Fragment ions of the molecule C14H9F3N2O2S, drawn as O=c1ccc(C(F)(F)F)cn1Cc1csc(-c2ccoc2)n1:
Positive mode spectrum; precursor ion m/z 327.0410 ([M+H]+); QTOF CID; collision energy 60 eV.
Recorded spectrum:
M/Z,Rel. Int.,label
70.995,1.00,
72.991,0.06,
94.029,0.47,C5H4NO+
109.010,0.05,
164.017,0.16,
CCS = 166.0
